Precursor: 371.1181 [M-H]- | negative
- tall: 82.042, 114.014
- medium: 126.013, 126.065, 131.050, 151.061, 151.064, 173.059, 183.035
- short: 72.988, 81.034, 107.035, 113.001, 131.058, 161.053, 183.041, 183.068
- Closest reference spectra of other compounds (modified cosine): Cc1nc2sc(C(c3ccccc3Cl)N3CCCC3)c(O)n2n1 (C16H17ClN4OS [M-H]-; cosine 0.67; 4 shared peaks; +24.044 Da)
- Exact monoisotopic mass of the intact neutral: 372.1256
- Possible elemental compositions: C18H20N4O3S (-0.6 ppm), C16H27Cl2FO4 (-4.5 ppm), C14H21F4N2O3P (+7.5 ppm), C11H20F3N6O3P (-8.8 ppm), C13H23F6O3P (-9.5 ppm); 113 CHNOPSFCl formulas within 10 ppm
- Top-ranked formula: C18H20N4O3S
- functional_groups: amide; thioether; benzene ring
- What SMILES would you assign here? Cc1ccc2c(CSc3nnc(C)n3CC(=O)N(C)C)cc(=O)oc2c1
- Instrument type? Bruker timsTOF Pro 2
- CE: 60 eV
- Collision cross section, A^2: 184.6
